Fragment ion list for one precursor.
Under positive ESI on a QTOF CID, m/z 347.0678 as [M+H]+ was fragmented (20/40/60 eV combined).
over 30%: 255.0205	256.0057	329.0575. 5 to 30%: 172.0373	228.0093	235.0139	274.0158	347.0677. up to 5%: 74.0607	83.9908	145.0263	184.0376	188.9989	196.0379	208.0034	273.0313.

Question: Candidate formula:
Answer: C14H13F3N2O3S
Question: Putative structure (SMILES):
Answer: O=C(NC(CO)CO)c1csc(-c2cccc(C(F)(F)F)c2)n1
